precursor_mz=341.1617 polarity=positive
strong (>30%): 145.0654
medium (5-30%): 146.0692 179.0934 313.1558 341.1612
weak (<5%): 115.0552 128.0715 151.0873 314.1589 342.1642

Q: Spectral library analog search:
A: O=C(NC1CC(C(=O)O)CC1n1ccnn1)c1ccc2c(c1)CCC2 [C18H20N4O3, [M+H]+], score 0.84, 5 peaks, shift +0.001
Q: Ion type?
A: [M+H]+
Q: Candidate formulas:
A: C18H20N4O3 (+2.6 ppm), C10H24N6O5S (+4.5 ppm), C14H26ClFN2O4 (-6.1 ppm), C15H26F2O4S (+7.2 ppm), C15H30ClO4P (-7.6 ppm); 48 CHNOPSFCl formulas within 10 ppm
Q: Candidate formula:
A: C18H20N4O3
Q: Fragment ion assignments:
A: 179.0934 C8H11N4O+; 145.0654 C10H9O+
Q: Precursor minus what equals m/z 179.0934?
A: C10H10O2
Q: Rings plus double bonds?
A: 11
Q: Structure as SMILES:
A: O=C(NC1CC(C(=O)O)CC1n1ccnn1)c1ccc(C2CC2)cc1
Q: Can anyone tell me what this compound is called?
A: (3R,4S)-3-(4-cyclopropylbenzamido)-4-(1H-1,2,3-triazol-1-yl)cyclopentane-1-carboxylic acid
Q: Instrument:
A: Bruker timsTOF Pro 2
Q: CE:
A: 20 eV
Q: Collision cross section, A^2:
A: 182.5
